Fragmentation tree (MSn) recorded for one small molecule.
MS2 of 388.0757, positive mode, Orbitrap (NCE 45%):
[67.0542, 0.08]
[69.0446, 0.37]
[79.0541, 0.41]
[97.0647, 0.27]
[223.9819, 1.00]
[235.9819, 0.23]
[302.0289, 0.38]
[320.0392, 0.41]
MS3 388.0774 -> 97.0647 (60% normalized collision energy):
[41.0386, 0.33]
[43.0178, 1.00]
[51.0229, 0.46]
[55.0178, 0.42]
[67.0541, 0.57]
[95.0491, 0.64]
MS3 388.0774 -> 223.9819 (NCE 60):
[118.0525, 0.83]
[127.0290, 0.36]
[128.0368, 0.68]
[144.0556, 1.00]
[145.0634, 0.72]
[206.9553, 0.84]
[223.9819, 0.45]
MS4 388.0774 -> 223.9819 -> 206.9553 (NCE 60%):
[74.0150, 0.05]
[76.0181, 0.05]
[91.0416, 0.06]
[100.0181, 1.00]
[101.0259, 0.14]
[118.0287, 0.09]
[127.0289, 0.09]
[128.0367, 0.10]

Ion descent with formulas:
C17H19BrN5O+ -(C11H10BrN5)-> C6H9O+
C17H19BrN5O+ -(C9H12N2O)-> C8H7BrN3+ -(H3N)-> C8H4BrN2+
Note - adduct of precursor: [M+H]+
Top-ranked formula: C17H18BrN5O
Compound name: rac-(1R,2R)-2-[(5-bromo-2,7-naphthyridin-1-yl)amino]-4-[(1H-imidazol-1-yl)methyl]cyclopentan-1-ol
Predicted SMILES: OC1CC(Cn2ccnc2)CC1Nc1nccc2c(Br)cncc12
